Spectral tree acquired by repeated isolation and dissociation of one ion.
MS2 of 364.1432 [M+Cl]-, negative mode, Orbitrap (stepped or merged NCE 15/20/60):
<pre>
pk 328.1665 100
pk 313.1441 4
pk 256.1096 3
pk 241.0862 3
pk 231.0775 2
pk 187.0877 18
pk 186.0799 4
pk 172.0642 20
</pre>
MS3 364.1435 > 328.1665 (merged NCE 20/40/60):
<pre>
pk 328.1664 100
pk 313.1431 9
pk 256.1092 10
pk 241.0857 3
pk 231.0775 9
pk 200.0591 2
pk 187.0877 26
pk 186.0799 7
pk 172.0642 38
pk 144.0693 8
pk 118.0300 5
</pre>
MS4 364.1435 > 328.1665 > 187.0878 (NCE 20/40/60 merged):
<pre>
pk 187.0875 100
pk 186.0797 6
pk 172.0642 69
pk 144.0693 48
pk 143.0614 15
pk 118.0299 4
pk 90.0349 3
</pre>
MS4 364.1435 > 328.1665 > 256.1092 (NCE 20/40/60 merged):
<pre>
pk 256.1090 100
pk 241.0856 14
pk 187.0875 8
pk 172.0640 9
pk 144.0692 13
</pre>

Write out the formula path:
C18H23ClN3O3- -(ClH)-> C18H22N3O3- -(C7H11NO2)-> C11H11N2O-
C18H23ClN3O3- -(ClH)-> C18H22N3O3- -(C4H8O)-> C14H14N3O2-
Q: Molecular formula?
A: C18H23N3O3
Q: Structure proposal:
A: COc1cccc(-c2nc(C(=O)N3CCOCC3(C)C)c(C)[nH]2)c1
